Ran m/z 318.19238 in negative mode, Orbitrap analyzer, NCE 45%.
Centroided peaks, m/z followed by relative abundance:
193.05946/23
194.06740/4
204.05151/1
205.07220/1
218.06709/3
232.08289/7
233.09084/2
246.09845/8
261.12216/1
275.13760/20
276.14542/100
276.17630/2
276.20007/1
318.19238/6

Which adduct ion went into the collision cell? [M-H]-. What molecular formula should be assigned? C16H25N5O2. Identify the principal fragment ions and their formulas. 276.14542 C13H18N5O2-, 275.13760 C13H17N5O2-, 246.09845 C11H12N5O2-, 232.08289 C10H10N5O2-, 193.05946 C7H7N5O2-. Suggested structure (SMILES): CC(C)n1c(NC2CCCCC2)nc2c1c(=O)n(C)c(=O)n2C. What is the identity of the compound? 8-(cyclohexylamino)-7-isopropyl-1,3-dimethyl-3,7-dihydro-1H-purine-2,6-dione.
